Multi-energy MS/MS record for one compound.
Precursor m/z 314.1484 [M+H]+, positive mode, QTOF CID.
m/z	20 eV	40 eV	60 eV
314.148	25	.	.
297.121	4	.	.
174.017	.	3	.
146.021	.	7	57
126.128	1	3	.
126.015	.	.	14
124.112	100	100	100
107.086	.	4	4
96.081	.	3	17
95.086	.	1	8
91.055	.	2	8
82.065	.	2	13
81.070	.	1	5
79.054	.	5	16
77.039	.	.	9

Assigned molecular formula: C15H18F3N3O
Structure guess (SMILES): C(F)(F)(F)c1ccnc(C(=O)NC2CCC3(CC2)CC3N)c1
